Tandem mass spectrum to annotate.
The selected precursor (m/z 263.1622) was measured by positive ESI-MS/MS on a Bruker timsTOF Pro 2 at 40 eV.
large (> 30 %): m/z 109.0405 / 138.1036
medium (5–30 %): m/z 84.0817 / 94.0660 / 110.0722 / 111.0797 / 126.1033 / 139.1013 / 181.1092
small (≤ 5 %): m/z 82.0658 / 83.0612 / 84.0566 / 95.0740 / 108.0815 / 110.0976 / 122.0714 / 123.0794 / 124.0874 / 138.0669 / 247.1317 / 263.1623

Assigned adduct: [M+H]+. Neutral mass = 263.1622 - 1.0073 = 262.1549 Da.
Candidate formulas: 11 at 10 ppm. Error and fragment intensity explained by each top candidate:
C9H19FN6O2 -1.6 ppm, 51%
C12H18N6O +2.7 ppm, 100%
C10H23N4O2P -3.6 ppm, 51%
Looks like C12H18N6O is the answer: fragments fit, +2.7 ppm, RDBE 7.
How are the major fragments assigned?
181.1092 C8H13N4O+, loss of C4H6N2
138.1036 C7H12N3+, loss of C5H7N3O
126.1033 C6H12N3+, loss of C6H7N3O
110.0722 C5H8N3+, loss of C7H11N3O
109.0405 C5H5N2O+, loss of C7H14N4
Thus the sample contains 1-methyl-N-{[4-methyl-5-(propan-2-yl)-4H-1,2,4-triazol-3-yl]methyl}-1H-pyrazole-5-carboxamide (C12H18N6O), drawn as CC(C)c1nnc(CNC(=O)c2ccnn2C)n1C.
